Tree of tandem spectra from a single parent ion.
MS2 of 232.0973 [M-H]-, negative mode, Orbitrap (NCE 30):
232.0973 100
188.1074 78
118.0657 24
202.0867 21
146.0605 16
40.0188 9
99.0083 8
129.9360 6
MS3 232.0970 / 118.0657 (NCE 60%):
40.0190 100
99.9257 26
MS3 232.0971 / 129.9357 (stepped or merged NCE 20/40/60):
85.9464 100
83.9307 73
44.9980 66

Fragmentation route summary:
C13H14NO3-, minus C5H6O3 gives C8H8N-
Formula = C13H15NO3
Smiles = CC(c1ccccc1)N1CC(C(=O)O)CC1=O
